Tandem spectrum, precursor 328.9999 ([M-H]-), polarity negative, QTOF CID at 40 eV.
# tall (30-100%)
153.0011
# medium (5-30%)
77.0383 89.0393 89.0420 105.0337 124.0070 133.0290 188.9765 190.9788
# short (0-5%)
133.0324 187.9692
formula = C12H11ClN2O5S
smiles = Cc1oncc1NS(=O)(=O)c1cc(Cl)c(C)c(C(=O)O)c1
